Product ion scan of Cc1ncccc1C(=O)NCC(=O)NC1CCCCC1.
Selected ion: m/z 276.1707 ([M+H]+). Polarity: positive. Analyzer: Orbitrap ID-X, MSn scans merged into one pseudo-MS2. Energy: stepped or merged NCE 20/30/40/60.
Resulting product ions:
**intense [over 30%]** 65.0385 / 92.0494 / 120.0443 / 149.0709 / 177.0659 / 276.1707
**moderate [5 to 30%]** 100.1120 / 110.0600
